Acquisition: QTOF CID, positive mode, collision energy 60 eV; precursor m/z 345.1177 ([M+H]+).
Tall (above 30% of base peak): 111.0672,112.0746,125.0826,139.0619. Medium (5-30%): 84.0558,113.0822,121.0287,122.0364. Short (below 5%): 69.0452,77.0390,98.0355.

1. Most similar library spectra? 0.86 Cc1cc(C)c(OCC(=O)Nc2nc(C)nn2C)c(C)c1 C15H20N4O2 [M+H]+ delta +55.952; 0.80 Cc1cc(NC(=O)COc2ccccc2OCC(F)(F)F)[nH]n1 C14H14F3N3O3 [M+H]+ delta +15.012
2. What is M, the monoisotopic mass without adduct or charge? 344.1096
3. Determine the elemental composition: C14H15F3N4O3
4. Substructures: amide, benzene ring, trifluoromethyl
5. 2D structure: Cc1nc(NC(=O)COc2ccccc2OCC(F)(F)F)n(C)n1
